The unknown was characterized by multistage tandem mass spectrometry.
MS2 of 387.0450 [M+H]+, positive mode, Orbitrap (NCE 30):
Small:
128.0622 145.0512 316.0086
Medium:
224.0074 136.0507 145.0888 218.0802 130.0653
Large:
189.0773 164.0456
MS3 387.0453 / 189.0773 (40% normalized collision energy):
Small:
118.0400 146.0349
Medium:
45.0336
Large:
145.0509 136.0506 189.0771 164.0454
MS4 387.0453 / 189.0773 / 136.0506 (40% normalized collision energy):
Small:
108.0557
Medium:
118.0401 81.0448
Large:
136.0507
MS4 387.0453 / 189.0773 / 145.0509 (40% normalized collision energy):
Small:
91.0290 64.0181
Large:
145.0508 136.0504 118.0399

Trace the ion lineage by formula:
C17H16BrN4O2+, minus C8H7BrO gives C9H9N4O+, minus C3H3N gives C6H6N3O+
C17H16BrN4O2+, minus C8H7BrO gives C9H9N4O+, minus C2H4O gives C7H5N4+
FORMULA: C17H15BrN4O2
SMILES: O=C(c1ccc2[nH]cnc2n1)N1CCOC(c2ccc(Br)cc2)C1
